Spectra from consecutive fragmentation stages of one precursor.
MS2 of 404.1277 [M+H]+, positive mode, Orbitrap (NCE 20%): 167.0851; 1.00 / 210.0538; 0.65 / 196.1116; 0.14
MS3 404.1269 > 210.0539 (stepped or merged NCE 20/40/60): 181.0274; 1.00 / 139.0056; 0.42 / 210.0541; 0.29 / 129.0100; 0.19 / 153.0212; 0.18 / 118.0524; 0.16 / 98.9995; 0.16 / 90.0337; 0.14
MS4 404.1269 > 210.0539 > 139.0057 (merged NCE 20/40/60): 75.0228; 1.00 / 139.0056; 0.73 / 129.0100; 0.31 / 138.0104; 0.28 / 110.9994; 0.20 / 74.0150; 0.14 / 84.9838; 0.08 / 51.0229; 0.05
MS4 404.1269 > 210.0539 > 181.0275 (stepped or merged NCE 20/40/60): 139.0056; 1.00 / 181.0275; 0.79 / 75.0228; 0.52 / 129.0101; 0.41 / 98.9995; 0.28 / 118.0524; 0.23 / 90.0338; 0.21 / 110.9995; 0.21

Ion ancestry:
C22H19ClN5O+ -(C14H10O)-> C8H9ClN5+ -(CH3N)-> C7H6ClN4+
Q: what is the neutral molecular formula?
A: C22H18ClN5O
Q: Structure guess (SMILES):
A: O=C(NCc1nnnn1-c1ccc(Cl)cc1)C(c1ccccc1)c1ccccc1
